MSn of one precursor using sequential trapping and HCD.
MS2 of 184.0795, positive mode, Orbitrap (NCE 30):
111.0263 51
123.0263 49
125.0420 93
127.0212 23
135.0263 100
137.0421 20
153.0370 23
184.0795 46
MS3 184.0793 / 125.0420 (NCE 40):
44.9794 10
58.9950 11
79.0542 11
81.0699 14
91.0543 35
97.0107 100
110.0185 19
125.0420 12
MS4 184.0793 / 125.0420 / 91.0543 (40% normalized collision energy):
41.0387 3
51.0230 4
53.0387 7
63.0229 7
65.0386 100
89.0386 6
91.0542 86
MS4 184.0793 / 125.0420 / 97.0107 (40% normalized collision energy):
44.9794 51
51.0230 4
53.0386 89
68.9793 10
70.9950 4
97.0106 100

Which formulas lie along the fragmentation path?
C9H14NOS+, minus C2H5NO gives C7H9S+, minus H2S gives C7H7+
C9H14NOS+, minus C2H5NO gives C7H9S+, minus C2H4 gives C5H5S+
{"adduct": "[M+H]+", "formula": "C9H13NOS", "smiles": "C1COC(CNC)c2sccc21", "name": "Ulotaront"}
